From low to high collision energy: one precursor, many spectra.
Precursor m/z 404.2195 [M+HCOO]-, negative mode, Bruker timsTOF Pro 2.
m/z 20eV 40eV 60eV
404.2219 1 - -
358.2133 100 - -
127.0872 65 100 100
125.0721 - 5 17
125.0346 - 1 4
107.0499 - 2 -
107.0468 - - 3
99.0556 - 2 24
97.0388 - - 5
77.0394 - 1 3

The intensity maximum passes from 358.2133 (C20H28N3O3-) at low energy to 127.0872 (C6H11N2O-) at high energy.
{"fragments": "358.2133 C20H28N3O3-; 127.0872 C6H11N2O-; 125.0721 C6H9N2O-; 99.0556 C4H7N2O-", "formula": "C20H29N3O3", "name": "N1-[3-(benzyloxy)-2,2-dimethylcyclobutyl]-N2-methylpyrrolidine-1,2-dicarboxamide", "smiles": "CNC(=O)C1CCCN1C(=O)NC1CC(OCc2ccccc2)C1(C)C"}
